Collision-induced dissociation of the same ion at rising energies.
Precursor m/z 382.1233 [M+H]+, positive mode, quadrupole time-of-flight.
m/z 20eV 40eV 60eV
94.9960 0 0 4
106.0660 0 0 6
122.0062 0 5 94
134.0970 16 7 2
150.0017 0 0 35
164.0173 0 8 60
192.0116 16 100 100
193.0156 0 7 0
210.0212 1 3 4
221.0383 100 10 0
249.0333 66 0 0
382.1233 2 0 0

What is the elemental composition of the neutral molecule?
C20H19N3O3S
In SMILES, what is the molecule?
Cc1oc(-c2cccs2)nc1C(=O)NCC(=O)N1CCCc2ccccc21
